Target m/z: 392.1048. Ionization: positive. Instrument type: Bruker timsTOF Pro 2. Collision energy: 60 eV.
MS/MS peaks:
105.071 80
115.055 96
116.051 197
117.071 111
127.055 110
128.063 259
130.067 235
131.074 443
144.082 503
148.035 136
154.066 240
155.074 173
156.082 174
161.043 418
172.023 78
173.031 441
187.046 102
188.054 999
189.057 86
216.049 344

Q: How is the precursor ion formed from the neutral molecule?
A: [M+H]+
Q: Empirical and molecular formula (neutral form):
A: C19H16F3N3OS
Q: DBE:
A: 12
Q: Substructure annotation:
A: amide, benzene ring, pyridine, thiazole, trifluoromethyl
Q: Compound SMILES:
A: Cc1ccc(-c2nc(C(=O)N(CC(F)(F)F)c3ccccn3)cs2)c(C)c1
